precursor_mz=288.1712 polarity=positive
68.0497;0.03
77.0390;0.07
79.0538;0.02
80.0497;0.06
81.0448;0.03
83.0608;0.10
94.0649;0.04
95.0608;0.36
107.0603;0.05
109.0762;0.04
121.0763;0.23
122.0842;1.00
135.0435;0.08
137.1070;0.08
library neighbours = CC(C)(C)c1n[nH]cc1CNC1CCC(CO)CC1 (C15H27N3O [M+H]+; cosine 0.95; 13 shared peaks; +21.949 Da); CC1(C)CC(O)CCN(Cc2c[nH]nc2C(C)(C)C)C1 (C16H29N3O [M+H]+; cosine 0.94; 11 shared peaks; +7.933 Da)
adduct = [M+H]+
neutral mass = 287.1634
formula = C16H21N3O2
fragments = 137.1070 C8H13N2+, 122.0842 C7H10N2+, 121.0763 C7H9N2+, 95.0608 C5H7N2+, 83.0608 C4H7N2+
diagnostic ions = 77.0390 = phenyl
smiles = CC(C)(C)c1n[nH]cc1CNCc1cccc2c1OCO2
instrument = Bruker timsTOF Pro 2
collision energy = 60 eV
ccs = 170.4
